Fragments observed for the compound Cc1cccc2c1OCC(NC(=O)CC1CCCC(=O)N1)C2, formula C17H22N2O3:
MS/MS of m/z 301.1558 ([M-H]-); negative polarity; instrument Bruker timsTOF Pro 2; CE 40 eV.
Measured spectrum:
- 96.045 (100) = C5H6NO-
- 121.066 (65) = C8H9O-
- 162.093 (37) = C10H12NO-
- 107.051 (33) = C7H7O-
- 84.046 (27) = C4H6NO-
- 133.065 (12) = C9H9O-
- 155.082 (6) = C7H11N2O2-
- 137.072 (5) = C7H9N2O-
- 120.057 (5) = C8H8O-
- 155.085 (2)
